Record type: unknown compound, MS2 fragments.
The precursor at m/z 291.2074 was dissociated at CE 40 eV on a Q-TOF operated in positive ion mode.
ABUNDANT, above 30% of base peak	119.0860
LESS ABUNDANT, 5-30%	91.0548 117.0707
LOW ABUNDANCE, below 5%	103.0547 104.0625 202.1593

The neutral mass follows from [M+H]+ as 291.2074 - 1.0073 = 290.2001 Da.
Q: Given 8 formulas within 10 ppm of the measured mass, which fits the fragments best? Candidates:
C10H26N8S 0.0 ppm, 0%
C17H26N2O2 +2.4 ppm, 100%
C15H31O3P -3.3 ppm, 1%
C10H23FN8O +7.7 ppm, 4%
Record: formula C17H26N2O2; mass accuracy +2.4 ppm; RDBE 6; chosen by fragment support.
Annotated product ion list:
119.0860 C9H11+, loss of C8H16N2O2
117.0707 C9H9+, loss of C8H18N2O2
91.0548 C7H7+, loss of C10H20N2O2; benzyl/tropylium
The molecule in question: 2-({1-[(4-ethylphenyl)methyl]piperidin-4-yl}(methyl)amino)acetic acid (C17H26N2O2), SMILES CCc1ccc(CN2CCC(N(C)CC(=O)O)CC2)cc1.
